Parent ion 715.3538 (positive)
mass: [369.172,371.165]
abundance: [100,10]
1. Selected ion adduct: [2M+Na]+
2. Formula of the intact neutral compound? C18H26N4OS
3. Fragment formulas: 369.172 C18H26N4NaOS+
4. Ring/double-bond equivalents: 8
5. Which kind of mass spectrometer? Bruker timsTOF Pro 2
6. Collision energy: stepped 20/40/60 eV
7. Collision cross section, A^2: 261.8
